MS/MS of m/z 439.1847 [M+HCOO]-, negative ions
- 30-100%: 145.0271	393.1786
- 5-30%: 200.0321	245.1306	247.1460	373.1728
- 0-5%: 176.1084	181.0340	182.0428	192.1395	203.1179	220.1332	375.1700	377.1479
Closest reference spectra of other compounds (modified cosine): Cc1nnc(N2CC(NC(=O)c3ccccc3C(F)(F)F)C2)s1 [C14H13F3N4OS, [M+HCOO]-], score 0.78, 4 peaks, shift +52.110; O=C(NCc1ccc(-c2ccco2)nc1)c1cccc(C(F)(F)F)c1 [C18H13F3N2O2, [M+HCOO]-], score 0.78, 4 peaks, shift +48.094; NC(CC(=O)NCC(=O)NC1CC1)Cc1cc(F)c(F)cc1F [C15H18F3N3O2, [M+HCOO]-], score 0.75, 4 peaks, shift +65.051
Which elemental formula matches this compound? C21H25F3N2O2
Give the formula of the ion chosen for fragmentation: C22H26F3N2O4-
Name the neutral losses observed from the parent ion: CH2O2 (formic acid from the adduct) to 393.1786
Assigned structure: CC(=O)NC12CC3CC(C1)CC(C(=O)NCc1cccc(C(F)(F)F)c1)(C3)C2
Which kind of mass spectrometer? Bruker timsTOF Pro 2
Energy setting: 60 eV
CCS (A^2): 201.9
